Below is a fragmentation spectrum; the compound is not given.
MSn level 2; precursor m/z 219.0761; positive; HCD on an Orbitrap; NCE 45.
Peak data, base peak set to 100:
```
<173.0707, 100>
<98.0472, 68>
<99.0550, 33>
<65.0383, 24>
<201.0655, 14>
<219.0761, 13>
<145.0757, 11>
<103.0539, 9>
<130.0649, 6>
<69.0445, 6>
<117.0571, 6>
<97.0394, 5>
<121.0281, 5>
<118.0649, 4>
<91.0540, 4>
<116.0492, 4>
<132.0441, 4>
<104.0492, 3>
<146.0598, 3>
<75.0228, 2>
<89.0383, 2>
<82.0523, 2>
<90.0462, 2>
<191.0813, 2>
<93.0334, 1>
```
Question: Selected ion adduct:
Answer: [M+H]+
Question: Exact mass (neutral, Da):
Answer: 218.0691
Question: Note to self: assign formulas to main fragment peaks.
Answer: 173.0707 C10H9N2O+; 99.0550 C4H7N2O+; 98.0472 C4H6N2O+
Question: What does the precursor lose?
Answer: CH2O2 (formic acid (or H2O + CO)) to 173.0707
Question: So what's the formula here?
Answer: C11H10N2O3
Question: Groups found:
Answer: carboxylic acid; benzene ring; imidazole
Question: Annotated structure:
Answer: Cn1ccnc1Oc1cccc(C(=O)O)c1
